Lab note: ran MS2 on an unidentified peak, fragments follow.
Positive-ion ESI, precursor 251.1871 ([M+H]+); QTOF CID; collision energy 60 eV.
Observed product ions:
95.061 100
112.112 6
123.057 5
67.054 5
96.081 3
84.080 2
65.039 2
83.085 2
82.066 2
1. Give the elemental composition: C13H22N4O
2. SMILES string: CC1CCCN(C(=O)Cc2cnn(C)c2)C1CN
